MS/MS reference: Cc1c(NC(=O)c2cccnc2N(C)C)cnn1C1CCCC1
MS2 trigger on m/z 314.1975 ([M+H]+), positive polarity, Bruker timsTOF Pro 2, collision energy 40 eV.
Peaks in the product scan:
strong (>30%): 149.071 [C8H9N2O+]
medium (5-30%): 78.034 [C5H4N+] 121.077 [C7H9N2+] 228.125 [C12H14N5+]
weak (<5%): 80.050 [C5H6N+] 92.050 [C6H6N+] 94.066 122.060
CCS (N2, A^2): 180.3
